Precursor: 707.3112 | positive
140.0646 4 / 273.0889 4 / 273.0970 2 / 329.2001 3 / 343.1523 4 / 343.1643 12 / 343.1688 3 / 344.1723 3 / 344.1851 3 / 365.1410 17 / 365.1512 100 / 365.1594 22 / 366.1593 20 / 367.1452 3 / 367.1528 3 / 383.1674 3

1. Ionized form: [2M+Na]+
2. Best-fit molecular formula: C16H26N2O4S
3. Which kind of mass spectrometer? Bruker timsTOF Pro 2
4. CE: 40 eV
5. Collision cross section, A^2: 254.4
